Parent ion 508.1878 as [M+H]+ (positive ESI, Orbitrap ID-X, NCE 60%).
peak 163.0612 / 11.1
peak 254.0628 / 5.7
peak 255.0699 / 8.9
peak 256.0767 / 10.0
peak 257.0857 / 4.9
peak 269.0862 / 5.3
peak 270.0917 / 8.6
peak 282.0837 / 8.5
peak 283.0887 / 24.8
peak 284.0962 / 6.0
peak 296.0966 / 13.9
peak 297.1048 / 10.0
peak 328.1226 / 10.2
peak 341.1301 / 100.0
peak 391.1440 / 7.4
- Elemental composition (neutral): C23H25N9O3S
- Molecular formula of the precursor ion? C23H26N9O3S+
- Total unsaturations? 16
- Can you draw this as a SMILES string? CNc1ccc(-c2nc(N3CCOCC3)c3sc(CN(C)c4ncc(C(=O)NO)cn4)cc3n2)cn1
